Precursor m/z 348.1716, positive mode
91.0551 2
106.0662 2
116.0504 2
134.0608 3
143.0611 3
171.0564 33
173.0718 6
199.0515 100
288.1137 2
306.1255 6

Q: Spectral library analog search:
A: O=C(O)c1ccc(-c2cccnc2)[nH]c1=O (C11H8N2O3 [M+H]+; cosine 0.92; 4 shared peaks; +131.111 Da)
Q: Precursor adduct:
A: [M+H]+
Q: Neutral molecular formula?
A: C21H21N3O2
Q: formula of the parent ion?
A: C21H22N3O2+
Q: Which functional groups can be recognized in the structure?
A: amide; benzene ring
Q: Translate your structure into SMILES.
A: c1cc(C)c(NC(=O)c2cccc(Oc3cnccn3)c2)c(C(C)C)c1
Q: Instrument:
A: Bruker timsTOF Pro 2
Q: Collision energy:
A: 40 eV
Q: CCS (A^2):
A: 188.8
